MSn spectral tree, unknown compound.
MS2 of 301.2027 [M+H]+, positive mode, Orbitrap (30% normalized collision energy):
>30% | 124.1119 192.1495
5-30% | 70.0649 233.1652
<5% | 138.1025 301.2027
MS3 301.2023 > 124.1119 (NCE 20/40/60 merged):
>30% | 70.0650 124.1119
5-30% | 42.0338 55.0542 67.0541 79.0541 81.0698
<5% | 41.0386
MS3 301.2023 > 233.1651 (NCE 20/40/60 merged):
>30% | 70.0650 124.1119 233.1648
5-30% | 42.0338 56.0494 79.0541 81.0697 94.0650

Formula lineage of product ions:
C17H25N4O+ -(C9H11N3O)-> C8H14N+
C17H25N4O+ -(C3H4N2)-> C14H21N2O+
Q: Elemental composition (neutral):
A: C17H24N4O
Q: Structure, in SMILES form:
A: c1(C)cccc(OCC2CCCN(CCn3cccn3)C2)n1
Q: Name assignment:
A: 2-methyl-6-({1-[2-(1H-pyrazol-1-yl)ethyl]piperidin-3-yl}methoxy)pyridine
